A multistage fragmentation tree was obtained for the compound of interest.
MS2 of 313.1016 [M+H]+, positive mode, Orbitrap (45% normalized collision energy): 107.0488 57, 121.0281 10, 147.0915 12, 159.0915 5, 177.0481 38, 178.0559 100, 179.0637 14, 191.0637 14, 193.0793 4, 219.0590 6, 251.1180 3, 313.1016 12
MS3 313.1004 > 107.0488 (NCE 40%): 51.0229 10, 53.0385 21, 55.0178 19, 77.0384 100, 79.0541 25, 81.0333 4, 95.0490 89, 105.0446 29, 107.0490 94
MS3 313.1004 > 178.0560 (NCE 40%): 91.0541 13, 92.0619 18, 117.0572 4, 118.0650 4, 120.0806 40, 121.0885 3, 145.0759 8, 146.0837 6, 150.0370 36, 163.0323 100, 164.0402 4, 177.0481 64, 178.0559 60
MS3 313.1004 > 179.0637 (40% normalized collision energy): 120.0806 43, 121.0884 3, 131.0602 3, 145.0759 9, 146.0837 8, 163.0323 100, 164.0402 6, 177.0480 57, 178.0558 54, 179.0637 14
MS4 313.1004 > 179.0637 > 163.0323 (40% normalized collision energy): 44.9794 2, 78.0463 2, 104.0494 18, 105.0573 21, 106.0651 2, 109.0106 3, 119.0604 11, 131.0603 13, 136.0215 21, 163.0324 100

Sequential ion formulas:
C17H17N2O2S+ -(C10H10N2OS)-> C7H7O+
C17H17N2O2S+ -(C8H7O2)-> C9H10N2S+
C17H17N2O2S+ -(C8H6O2)-> C9H11N2S+ -(CH4)-> C8H7N2S+
formula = C17H16N2O2S
smiles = O=C(CSc1nc2cc(C)c(C)cc2[nH]1)c1ccc(O)cc1
